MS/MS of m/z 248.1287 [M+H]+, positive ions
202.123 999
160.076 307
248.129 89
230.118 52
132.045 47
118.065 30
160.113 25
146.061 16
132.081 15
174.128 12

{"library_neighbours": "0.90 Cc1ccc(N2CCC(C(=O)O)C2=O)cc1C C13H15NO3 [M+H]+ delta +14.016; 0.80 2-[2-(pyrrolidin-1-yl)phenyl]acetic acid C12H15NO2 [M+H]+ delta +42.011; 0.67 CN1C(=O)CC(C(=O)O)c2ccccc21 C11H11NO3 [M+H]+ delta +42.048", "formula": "C14H17NO3", "fragments": "230.118 C14H16NO2+; 202.123 C13H16NO+; 160.076 C10H10NO+; 132.045 C8H6NO+; 118.065 C8H8N+", "neutral_losses": "H2O (water) to 230.118, CH2O2 (formic acid (or H2O + CO)) to 202.123", "groups": "carboxylic acid, lactam, benzene ring", "name": "2-oxo-1-[4-(propan-2-yl)phenyl]pyrrolidine-3-carboxylic acid", "smiles": "CC(C)c1ccc(N2CCC(C(=O)O)C2=O)cc1", "instrument": "Bruker timsTOF Pro 2", "collision_energy": "20 eV", "ccs": "160.4"}
